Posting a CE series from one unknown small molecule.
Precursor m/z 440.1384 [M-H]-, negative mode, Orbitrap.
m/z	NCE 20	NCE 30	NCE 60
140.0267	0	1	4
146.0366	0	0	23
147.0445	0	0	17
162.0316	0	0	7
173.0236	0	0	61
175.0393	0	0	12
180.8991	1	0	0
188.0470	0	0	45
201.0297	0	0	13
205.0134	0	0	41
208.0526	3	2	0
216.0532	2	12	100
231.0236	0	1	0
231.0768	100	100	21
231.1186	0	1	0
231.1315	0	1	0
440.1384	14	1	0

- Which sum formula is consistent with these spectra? C23H24ClN3O4
- Propose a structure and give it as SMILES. COc1ccc(-c2ccc(=O)n(CCCC(=O)Nc3cccc(Cl)c3C)n2)cc1OC
